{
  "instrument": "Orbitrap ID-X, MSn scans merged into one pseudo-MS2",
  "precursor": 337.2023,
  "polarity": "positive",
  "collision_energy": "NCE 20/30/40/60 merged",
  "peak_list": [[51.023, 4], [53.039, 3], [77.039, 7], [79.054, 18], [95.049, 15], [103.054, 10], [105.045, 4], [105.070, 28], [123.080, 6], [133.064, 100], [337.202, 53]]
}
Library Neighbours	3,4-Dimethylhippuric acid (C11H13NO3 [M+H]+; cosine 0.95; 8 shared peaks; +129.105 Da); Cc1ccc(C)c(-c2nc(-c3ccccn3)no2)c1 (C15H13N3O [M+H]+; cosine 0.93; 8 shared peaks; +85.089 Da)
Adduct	[M+H]+
Candidate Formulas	C20H24N4O (0.0 ppm), C17H33FOS2 (-2.0 ppm), C12H28N6O3S (+2.0 ppm), C17H25FN4O2 (-3.4 ppm); 14 CHNOPSFCl formulas within 5 ppm
Formula	C20H24N4O
Fragments	133.064 C9H9O+; 105.070 C8H9+; 103.054 C8H7+
Smiles	Cc1ccc(C(=O)N2CCN(c3ccc(C4CC4)nn3)CC2)c(C)c1
